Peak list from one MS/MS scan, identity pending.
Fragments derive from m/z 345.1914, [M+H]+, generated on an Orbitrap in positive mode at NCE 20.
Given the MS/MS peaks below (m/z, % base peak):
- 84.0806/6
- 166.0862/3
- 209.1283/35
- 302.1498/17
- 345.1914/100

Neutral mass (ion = [M+H]+): 345.1914 - 1.0073 = 344.1841 Da.
Neutral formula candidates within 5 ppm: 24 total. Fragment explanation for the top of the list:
C13H25ClN8O +0.4 ppm, 100%
C12H25N8O2P +0.9 ppm, 100%
C18H24N4O3 -2.1 ppm, 100%
Fragment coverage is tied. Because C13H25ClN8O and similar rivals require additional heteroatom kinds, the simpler C18H24N4O3 is chosen (-2.1 ppm; RDBE 9).
Fragment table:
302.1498 C16H20N3O3+, loss of C2H5N
209.1283 C11H17N2O2+, loss of C7H8N2O
166.0862 C9H12NO2+, loss of C9H13N3O
84.0806 C5H10N+, loss of C13H15N3O3
Fragment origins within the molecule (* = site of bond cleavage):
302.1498 *C(=O)CC(*)C(=O)N1CCC(COc2ccc(C3CC3)nn2)C1
209.1283 *CC1CCN(C(=O)C2CC(=O)N(C)C2)C1
84.0806 *CC1CCN(*)C1
Candidate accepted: C1C(COc2ccc(C3CC3)nn2)CCN1C(=O)C1CC(=O)N(C)C1, C18H24N4O3.
